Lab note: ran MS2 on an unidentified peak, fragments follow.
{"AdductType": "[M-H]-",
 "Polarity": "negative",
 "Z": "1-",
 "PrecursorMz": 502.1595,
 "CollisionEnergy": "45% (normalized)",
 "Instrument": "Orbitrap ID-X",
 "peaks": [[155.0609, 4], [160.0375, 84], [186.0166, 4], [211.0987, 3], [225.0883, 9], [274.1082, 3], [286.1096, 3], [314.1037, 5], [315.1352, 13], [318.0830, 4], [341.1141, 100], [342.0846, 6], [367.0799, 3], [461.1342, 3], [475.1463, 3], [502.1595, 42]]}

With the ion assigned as [M-H]-, the free molecule has mass 502.1595 + 1.0073 = 503.1668.
Accurate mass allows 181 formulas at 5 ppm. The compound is C26H20F3N7O (-2.7 ppm, 19 rings plus double bonds).
Can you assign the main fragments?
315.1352 C18H15N6-, loss of C8H4F3NO
314.1037 C18H12N5O-, loss of C8H7F3N2
286.1096 C17H12N5-, loss of C9H7F3N2O
225.0883 C11H9N6-, loss of C15H10F3NO
Observed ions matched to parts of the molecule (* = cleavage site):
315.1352 *c1ccc(C)c(Nc2nc(-c3cccnc3)nc3c2cnn3C)c1
225.0883 *Nc1nc(-c2cccnc2)nc2c1cnn2C
The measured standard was NVP-BHG712 (C26H20F3N7O), SMILES N(c1cc(C(=O)Nc2cccc(C(F)(F)F)c2)ccc1C)c1nc(-c2cccnc2)nc2c1cnn2C.
What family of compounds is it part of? Benzenoids > Benzene and substituted derivatives > Anilides
